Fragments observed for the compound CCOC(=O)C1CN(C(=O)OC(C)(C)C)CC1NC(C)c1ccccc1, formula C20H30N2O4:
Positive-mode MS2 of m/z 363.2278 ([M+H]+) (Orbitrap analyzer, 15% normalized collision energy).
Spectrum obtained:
(105.070, 318)
(159.113, 999)
(203.103, 61)
(263.176, 118)
(307.166, 220)
